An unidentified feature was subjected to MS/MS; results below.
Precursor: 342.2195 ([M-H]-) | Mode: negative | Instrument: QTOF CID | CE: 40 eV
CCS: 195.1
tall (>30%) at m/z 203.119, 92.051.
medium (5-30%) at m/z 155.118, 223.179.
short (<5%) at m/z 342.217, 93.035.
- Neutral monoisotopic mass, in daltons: 343.2260
- Which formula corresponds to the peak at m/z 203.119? C12H15N2O-
- From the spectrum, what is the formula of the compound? C20H29N3O2
- RDB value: 8
- Detected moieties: amide, tertiary amine, benzene ring, piperidine
- Proposed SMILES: C(=O)(Nc1ccccc1)C1CCN(C(=O)CN2CCCC(C)C2)CC1
